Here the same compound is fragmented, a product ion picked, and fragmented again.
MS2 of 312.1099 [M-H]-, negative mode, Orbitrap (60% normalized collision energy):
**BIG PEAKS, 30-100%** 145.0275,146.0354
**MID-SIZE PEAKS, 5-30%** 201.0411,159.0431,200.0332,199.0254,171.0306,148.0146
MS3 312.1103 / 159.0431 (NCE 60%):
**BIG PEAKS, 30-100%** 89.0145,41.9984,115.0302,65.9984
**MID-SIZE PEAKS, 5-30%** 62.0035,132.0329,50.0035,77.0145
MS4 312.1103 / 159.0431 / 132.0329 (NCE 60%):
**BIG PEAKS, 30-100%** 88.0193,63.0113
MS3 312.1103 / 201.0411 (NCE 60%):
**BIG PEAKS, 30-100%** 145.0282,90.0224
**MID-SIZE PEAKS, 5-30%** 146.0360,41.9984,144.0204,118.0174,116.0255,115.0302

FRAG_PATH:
C15H14N5O3-, minus C6H9NO gives C9H5N4O2-
Which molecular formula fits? C15H15N5O3. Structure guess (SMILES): O=C(c1cc2c(=O)nc[nH]c2cn1)N1CCN(C2CC2)C(=O)C1.
